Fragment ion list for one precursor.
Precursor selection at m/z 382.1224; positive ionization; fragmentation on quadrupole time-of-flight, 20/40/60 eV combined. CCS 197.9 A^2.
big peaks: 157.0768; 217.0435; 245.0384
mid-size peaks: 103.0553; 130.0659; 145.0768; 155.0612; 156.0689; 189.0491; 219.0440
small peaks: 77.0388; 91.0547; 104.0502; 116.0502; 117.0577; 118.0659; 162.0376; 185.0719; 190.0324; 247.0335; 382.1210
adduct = [M+H]+
formula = C20H19N3O3S
smiles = CCOc1ccc(NC(=O)CSc2nccn(-c3ccccc3)c2=O)cc1
